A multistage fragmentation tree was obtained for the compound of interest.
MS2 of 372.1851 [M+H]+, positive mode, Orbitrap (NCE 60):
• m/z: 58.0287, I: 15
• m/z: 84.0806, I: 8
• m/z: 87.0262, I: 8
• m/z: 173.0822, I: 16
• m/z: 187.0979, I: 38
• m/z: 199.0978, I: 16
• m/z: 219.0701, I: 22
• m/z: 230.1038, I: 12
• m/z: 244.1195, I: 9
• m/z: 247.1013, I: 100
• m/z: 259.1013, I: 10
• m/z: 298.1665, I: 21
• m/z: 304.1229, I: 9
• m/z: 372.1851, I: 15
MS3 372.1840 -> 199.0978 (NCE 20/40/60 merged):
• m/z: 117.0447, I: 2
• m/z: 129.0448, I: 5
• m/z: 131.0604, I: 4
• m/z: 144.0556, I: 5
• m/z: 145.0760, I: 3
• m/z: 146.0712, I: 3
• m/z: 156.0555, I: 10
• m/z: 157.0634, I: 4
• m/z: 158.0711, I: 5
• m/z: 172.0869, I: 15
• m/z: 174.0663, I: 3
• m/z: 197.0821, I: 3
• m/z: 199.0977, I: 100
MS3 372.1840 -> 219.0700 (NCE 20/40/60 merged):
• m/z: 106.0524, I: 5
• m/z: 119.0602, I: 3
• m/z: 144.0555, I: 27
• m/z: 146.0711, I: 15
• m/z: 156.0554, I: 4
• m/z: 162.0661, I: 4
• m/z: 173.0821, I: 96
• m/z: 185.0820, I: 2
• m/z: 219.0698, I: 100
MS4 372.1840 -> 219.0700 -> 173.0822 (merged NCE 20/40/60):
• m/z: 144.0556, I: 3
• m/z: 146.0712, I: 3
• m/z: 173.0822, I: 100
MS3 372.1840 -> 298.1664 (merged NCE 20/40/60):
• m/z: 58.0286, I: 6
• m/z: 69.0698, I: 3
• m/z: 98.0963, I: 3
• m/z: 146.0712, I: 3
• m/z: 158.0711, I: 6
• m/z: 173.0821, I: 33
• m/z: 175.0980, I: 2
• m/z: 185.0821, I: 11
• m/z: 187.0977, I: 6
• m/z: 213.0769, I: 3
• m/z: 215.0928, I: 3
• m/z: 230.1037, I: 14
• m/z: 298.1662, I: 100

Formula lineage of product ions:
C19H26N5OS+ -(C8H15NOS)-> C11H11N4+
C19H26N5OS+ -(C9H15NO)-> C10H11N4S+ -(CH2S)-> C9H9N4+
C19H26N5OS+ -(C3H6S)-> C16H20N5O+
Formula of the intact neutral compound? C19H25N5OS. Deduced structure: O=C(Cn1ccnc1-c1ccnc(N2CCSCC2)c1)NC1CCCC1.
